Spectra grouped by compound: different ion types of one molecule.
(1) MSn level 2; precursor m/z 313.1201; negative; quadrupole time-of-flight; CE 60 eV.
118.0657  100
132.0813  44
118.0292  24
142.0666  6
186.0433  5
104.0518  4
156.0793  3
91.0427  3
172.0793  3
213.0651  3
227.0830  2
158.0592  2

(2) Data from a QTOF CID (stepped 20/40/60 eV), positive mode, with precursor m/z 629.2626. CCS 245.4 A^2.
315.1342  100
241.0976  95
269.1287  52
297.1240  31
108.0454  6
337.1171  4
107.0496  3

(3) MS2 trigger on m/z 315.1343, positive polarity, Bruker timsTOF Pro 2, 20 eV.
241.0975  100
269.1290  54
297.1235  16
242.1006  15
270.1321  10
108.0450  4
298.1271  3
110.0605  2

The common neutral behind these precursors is 314.1274 from 313.1201 as [M-H]-, 314.1277 from 629.2626 as [2M+H]+, 314.1270 from 315.1343 as [M+H]+.
- Formula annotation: C17H18N2O4
- Main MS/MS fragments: from the [M+H]+ precursor, 297.1235 C17H17N2O3+, 269.1290 C16H17N2O2+, 241.0975 C14H13N2O2+, 108.0450 C6H6NO+
- Connectivity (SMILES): CC(Cc1ccc(NC(=O)c2cc(C3CC3)no2)cc1)C(=O)O
- Identify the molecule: 3-[4-(3-cyclopropyl-1,2-oxazole-5-amido)phenyl]-2-methylpropanoic acid
